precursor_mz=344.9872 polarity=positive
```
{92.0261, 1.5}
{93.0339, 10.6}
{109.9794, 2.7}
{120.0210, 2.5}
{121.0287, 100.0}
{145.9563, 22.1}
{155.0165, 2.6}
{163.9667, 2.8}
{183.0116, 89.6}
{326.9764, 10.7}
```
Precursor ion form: [M+H]+. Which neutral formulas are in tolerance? C7H14ClFO8S2 (-1.0 ppm), C13H10Cl2N2O3S (+2.9 ppm), C8H4ClF3N4O6 (+8.1 ppm); 126 CHNOPSFCl formulas within 10 ppm. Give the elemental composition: C13H10Cl2N2O3S. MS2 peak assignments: 326.9764 C13H9Cl2N2O2S+; 183.0116 C8H7O3S+; 145.9563 C5H2Cl2N+. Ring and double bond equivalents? 9. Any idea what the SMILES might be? CS(=O)(=O)c1ccc(C(=O)Nc2ncc(Cl)cc2Cl)cc1. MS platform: Bruker timsTOF Pro 2. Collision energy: 40 eV. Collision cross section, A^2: 178.4.
